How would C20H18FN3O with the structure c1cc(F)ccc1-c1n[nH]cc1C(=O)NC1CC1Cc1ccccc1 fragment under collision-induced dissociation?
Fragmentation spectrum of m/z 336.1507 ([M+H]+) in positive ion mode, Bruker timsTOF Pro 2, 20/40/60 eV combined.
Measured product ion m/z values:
189.047[1.000] 162.036[0.169] 134.041[0.124] 148.113[0.067]
91.055[0.057] 336.151[0.046] 131.086[0.042] 95.030[0.026]
CCS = 178.6
